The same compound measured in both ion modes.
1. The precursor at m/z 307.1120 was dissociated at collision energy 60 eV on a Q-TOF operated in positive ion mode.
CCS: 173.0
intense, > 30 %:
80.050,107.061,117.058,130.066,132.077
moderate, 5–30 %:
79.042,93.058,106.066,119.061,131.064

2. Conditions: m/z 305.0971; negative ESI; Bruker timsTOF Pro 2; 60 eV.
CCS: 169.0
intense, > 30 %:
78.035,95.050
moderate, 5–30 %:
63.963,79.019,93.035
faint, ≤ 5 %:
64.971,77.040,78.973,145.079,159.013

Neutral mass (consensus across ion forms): 306.1047 from 307.1120 as [M+H]+, 306.1044 from 305.0971 as [M-H]-
FORMULA: C15H18N2O3S
FRAGMENTS: from the [M+H]+ precursor, 130.066 C9H8N+; 117.058 C8H7N+; 107.061 C6H7N2+; 106.066 C7H8N+; 80.050 C5H6N+
SMILES: Cc1cc(S(=O)(=O)NC(c2cccnc2)C2CC2)c(C)o1
